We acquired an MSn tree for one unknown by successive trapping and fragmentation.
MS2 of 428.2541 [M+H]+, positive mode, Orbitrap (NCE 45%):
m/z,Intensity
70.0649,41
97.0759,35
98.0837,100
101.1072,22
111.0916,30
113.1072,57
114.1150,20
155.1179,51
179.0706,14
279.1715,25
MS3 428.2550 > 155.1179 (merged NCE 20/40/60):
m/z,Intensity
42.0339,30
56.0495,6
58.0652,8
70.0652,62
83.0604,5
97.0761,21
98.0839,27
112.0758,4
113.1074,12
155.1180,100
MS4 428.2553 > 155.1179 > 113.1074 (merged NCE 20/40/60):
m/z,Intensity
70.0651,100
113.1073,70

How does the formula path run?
C24H34N3O4+ -(C16H19NO3)-> C8H15N2O+ -(C2H2O)-> C6H13N2+
Question: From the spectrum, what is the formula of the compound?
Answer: C24H33N3O4
Question: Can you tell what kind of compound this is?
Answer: Anisoles
Question: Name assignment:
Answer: ranolazine
Question: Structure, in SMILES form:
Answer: COc1ccccc1OCC(O)CN1CCN(CC(=O)Nc2c(C)cccc2C)CC1
